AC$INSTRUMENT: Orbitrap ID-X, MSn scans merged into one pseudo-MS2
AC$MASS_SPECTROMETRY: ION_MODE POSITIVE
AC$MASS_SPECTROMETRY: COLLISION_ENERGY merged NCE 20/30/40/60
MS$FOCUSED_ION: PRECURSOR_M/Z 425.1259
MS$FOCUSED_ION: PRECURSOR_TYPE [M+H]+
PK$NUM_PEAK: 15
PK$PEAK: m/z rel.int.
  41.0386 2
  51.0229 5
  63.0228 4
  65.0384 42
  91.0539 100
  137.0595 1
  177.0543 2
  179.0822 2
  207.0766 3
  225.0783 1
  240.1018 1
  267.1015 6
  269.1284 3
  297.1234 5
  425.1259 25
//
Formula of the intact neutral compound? C23H21ClN2O4
Structure, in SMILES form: c1cc(Cl)ccc1OCC(=O)NN=Cc1cccc(OC)c1OCc1ccccc1
